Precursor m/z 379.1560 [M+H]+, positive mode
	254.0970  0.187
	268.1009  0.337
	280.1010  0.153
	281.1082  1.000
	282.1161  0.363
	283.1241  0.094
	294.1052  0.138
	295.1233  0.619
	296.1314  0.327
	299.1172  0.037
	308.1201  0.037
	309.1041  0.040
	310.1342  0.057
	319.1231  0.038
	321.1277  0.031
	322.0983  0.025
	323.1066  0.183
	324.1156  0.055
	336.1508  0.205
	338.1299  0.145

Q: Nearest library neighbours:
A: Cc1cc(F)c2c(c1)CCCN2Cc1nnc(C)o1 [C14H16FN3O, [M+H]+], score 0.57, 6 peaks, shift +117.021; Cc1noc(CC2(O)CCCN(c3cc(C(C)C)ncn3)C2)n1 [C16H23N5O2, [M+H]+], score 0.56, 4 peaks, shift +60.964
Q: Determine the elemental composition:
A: C24H18N4O
Q: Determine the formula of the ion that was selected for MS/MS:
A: C24H19N4O+
Q: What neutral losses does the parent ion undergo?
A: CHNO (isocyanic acid) to 336.1508
Q: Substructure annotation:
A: lactam, nitrile, benzene ring, indole
Q: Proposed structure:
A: Cn1c2ccccc2c2c3c(c4c5ccccc5n(CCC#N)c4c21)CNC3=O
Q: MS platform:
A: Orbitrap ID-X
Q: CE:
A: NCE 60%
